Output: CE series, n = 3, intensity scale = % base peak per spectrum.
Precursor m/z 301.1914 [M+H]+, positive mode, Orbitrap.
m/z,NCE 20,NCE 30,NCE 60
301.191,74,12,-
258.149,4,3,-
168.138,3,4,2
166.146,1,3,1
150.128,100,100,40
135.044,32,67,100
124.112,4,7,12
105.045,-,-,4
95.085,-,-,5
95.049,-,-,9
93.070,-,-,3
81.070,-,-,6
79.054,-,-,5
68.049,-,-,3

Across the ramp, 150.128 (C10H16N+) is the base peak at the low end and 135.044 (C8H7O2+) at the high end.
- MolecularFormula: C18H24N2O2
- Canonical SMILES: COc1ccccc1C(=O)N1CC(N2CC3CCCC3C2)C1
